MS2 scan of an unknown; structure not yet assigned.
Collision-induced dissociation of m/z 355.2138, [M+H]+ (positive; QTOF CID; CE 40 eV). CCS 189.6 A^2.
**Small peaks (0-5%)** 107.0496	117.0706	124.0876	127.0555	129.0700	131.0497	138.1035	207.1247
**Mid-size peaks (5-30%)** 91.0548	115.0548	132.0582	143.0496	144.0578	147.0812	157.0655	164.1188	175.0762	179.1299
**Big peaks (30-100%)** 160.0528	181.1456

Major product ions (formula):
181.1456 C9H17N4+, 179.1299 C9H15N4+, 175.0762 C11H11O2+, 160.0528 C8H6N3O+, 147.0812 C10H11O+
Can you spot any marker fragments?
91.0548 = benzyl/tropylium
State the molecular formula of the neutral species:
C20H26N4O2
IHD?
10
What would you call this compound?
4-(5-ethyl-1H-1,2,4-triazol-3-yl)-1-[2-(3-methoxyphenyl)cyclopropanecarbonyl]piperidine
SMILES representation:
CCc1nc(C2CCN(C(=O)C3CC3c3cccc(OC)c3)CC2)n[nH]1
